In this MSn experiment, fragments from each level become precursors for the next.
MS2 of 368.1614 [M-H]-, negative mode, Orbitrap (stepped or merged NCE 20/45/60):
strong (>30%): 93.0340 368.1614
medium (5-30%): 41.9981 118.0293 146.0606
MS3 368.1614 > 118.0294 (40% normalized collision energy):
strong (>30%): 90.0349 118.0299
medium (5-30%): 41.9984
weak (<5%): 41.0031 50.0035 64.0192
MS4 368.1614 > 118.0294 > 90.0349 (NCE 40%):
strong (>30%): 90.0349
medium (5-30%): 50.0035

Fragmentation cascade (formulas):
C20H22N3O4- -(C13H18N2O3)-> C7H4NO- -(CO)-> C6H4N-
- Give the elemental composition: C20H23N3O4
- Compound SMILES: C1COCCC1(C#N)CCCN1C(=O)NC2(CCOc3ccccc32)C1=O
